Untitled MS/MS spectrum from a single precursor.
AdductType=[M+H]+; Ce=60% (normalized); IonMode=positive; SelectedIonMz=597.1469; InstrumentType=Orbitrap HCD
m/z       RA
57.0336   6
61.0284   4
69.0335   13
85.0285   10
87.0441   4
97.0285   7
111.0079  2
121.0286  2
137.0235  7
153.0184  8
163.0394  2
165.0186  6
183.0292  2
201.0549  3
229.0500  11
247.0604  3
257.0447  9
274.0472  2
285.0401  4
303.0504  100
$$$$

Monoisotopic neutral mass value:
596.1377
Can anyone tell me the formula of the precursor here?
C26H29O16+
Interpreted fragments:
303.0504 C15H11O7+; 85.0285 C4H5O2+; 69.0335 C4H5O+
What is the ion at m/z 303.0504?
C15H11O7+
Identify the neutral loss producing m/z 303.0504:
C11H18O9
Anything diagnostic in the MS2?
153.0184 = flavonoid A-ring RDA ion (1,3A+)
Which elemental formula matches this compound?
C26H28O16
How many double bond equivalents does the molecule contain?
13
Classification:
Flavonoids / Flavonoid glycosides
Structural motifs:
phenol, alcohol, glycoside, benzene ring
Report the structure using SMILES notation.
O=c1c(OC2OC(CO)C(O)C(O)C2OC2OCC(O)(CO)C2O)c(-c2ccc(O)c(O)c2)oc2cc(O)cc(O)c12
Anyone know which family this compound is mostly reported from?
Asteraceae
